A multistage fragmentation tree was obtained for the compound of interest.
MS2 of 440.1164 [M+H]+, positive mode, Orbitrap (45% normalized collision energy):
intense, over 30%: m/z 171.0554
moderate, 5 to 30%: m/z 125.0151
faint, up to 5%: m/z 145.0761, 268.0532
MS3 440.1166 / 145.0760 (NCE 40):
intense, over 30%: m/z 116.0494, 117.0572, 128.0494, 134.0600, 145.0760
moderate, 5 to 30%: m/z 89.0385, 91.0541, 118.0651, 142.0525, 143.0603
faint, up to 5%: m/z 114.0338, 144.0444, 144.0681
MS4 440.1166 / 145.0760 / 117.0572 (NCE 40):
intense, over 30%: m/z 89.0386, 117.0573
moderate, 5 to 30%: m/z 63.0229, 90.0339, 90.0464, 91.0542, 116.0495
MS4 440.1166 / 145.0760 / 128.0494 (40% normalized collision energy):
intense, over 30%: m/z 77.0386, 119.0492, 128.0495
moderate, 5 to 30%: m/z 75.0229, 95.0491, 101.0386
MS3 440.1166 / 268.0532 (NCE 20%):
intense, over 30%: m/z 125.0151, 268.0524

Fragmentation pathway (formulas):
C26H19ClN3O2+, minus C17H10ClNO2 gives C9H9N2+, minus CH2N gives C8H7N+
C26H19ClN3O2+, minus C17H10ClNO2 gives C9H9N2+, minus H3N gives C9H6N+
C26H19ClN3O2+, minus C10H8N2O gives C16H11ClNO+
State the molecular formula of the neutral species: C26H18ClN3O2. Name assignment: Entasobulin. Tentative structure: O=C(Nc1ccc2ncccc2c1)C(=O)c1cn(Cc2ccc(Cl)cc2)c2ccccc12.
